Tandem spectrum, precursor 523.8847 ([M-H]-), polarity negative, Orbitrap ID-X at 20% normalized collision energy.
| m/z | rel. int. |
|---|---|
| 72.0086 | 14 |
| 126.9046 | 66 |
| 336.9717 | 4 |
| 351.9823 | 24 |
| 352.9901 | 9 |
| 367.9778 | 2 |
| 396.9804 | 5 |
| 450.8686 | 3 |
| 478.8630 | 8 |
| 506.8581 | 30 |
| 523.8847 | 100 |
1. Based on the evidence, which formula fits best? C15H13I2NO4
2. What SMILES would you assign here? NC(Cc1ccc(Oc2ccc(O)c(I)c2)c(I)c1)C(=O)O
3. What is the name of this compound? 3,3'-Diiodo-L-thyronine
